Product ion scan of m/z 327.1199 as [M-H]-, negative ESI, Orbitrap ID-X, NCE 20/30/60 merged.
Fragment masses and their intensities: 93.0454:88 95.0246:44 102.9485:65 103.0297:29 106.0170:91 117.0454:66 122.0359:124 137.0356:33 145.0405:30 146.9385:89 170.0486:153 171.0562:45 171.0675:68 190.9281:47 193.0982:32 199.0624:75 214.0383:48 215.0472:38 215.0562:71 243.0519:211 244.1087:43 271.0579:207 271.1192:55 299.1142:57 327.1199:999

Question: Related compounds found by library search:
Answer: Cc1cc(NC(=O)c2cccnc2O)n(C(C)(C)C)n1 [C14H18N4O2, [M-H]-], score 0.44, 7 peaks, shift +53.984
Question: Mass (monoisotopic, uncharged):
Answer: 328.1284
Question: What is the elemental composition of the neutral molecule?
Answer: C15H16N6O3
Question: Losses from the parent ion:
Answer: C4H8 (butene) to 271.0579
Question: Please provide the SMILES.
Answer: CC(C)(C)OC(=O)c1ccc(-n2[nH]cc(-n3ccnn3)c2=O)nc1
Question: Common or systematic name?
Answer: IOX4
